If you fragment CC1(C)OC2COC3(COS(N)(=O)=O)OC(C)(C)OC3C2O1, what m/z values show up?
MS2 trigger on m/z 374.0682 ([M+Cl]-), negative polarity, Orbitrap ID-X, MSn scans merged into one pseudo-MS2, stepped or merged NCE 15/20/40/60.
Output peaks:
MAJOR (30-100%) | 77.9654 [NO2S-]; 338.0901 [C12H20NO8S-]
MODERATE (5-30%) | 95.9760 [H2NO3S-]; 113.9414
